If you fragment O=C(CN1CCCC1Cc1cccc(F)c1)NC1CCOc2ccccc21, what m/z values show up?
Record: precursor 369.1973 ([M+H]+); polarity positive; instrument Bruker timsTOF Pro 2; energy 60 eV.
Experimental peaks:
{77.038|130 79.054|154 91.054|26 103.054|133 105.070|999 109.045|82 115.054|25 133.065|346 192.119|44}
